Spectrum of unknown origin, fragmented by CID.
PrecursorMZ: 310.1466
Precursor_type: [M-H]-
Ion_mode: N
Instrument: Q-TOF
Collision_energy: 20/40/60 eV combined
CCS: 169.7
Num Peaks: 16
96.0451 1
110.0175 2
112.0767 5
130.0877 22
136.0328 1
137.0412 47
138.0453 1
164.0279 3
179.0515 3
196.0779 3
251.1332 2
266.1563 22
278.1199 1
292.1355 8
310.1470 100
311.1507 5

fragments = 266.1563 C15H21FNO2-, 137.0412 C8H6FO-, 130.0877 C6H12NO2-
formula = C16H22FNO4
groups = carboxylic acid; amide; methoxy; benzene ring; aryl fluoride
smiles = C(=O)(CCc1ccc(OC)c(F)c1)NC(C)(C)CCC(=O)O
name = 4-[3-(3-fluoro-4-methoxyphenyl)propanamido]-4-methylpentanoic acid
